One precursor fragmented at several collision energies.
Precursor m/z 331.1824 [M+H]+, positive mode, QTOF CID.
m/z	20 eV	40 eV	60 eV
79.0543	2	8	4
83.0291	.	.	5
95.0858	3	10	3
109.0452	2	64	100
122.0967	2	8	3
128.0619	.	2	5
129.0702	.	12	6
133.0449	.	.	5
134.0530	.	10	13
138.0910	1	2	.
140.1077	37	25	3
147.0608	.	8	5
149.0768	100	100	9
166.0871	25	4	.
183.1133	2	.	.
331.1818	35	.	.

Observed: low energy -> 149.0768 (C10H10F+) base peak; high energy -> 109.0452 (C7H6F+) base peak.
Formula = C19H23FN2O2
Smiles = O=C(NC(c1ccc(F)cc1)C1CC1)N1CC2C3CCC(O3)C2C1
